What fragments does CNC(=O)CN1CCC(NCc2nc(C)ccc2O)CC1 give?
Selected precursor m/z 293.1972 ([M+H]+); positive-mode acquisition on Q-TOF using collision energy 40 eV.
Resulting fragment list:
Strong, >30%: 96.0811 / 122.0604
Medium, 5-30%: 84.0811 / 94.0655 / 101.0713 / 124.0759 / 155.1186
Weak, <5%: 172.1443
CCS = 170.8
